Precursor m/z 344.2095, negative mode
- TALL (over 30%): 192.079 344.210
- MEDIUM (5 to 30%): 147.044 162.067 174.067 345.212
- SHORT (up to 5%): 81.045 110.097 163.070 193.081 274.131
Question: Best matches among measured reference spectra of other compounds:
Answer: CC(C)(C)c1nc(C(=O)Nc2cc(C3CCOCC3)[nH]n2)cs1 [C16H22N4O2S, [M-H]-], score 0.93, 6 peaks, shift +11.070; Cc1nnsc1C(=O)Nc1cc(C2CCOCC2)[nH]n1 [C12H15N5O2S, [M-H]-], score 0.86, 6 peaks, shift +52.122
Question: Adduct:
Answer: [M-H]-
Question: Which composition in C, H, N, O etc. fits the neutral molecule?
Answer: C18H27N5O2
Question: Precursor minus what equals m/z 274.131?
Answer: C5H10
Question: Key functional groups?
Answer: amide; pyrazole
Question: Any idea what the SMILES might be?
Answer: C(CC)(CC)n1nc(C)cc1C(=O)Nc1cc(C2CCOCC2)[nH]n1
Question: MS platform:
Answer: Bruker timsTOF Pro 2
Question: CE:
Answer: stepped 20/40/60 eV
Question: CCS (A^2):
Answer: 196.2
